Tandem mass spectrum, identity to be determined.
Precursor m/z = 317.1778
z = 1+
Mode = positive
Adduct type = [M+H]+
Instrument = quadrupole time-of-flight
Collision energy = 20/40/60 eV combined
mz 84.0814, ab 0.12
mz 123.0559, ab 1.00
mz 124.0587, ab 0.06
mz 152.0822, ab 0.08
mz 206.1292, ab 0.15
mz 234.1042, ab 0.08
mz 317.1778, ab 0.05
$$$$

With [M+H]+ as the ion type, we get M = 317.1778 - 1.0073 = 316.1705.
Accurate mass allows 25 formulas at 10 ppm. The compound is C17H21FN4O (+1.8 ppm, 9 rings plus double bonds).
Interpretation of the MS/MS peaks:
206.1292 C11H16N3O+, loss of C6H6FN
152.0822 C7H10N3O+, loss of C10H12FN
123.0559 C6H7N2O+, loss of C11H15FN2
84.0814 C5H10N+, loss of C12H12FN3O; tetrahydropyridinium (piperidine type)
Parts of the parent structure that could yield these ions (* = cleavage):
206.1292 *C1CCN(C(=O)c2n[nH]c(C)c2C)CC1
123.0559 *C(=O)c1n[nH]c(C)c1C
84.0814 *C1CCN(*)CC1
Compound: Cc1[nH]nc(C(=O)N2CCC(Nc3ccc(F)cc3)CC2)c1C; Formula: C17H21FN4O
